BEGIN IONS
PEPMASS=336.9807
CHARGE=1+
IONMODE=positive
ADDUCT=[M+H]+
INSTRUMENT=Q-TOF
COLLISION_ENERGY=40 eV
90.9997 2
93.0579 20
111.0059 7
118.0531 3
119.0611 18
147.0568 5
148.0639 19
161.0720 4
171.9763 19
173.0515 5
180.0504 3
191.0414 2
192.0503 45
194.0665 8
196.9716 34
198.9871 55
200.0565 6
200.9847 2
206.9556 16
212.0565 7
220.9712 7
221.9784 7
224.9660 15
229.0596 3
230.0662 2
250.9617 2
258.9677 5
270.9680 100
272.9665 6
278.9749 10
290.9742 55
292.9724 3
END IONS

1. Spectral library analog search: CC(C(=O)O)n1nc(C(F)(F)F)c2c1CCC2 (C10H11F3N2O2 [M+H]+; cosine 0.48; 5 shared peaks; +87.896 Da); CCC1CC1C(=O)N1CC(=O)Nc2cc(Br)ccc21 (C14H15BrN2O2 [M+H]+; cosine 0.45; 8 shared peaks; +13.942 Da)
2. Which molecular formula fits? C11H8BrF3N2O2
3. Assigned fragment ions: 290.9742 C10H7BrF3N2+, 270.9680 C10H6BrF2N2+, 198.9871 C7H8BrN2+
4. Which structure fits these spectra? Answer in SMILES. O=C1CN(C(=O)CC(F)(F)F)c2cc(Br)ccc2N1
